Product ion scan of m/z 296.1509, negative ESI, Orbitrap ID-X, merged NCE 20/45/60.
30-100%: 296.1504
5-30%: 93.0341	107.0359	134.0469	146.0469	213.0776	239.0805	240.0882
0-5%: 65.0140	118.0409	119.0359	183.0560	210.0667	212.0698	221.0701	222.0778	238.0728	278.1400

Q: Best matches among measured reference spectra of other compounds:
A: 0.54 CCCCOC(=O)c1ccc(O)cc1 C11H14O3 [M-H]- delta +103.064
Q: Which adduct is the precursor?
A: [M-H]-
Q: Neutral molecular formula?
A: C16H19N5O
Q: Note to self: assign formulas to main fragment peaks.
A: 240.0882 C12H10N5O-; 239.0805 C12H9N5O-; 238.0728 C12H8N5O-; 221.0701 C12H7N5-; 146.0469 C6H4N5-; 134.0469 C5H4N5-; 119.0359 C5H3N4-; 93.0341 C6H5O-
Q: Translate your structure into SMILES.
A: CC(C)(C)n1nc(Cc2ccccc2O)c2c(N)ncnc21
Q: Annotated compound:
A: 2OH-BNPP1
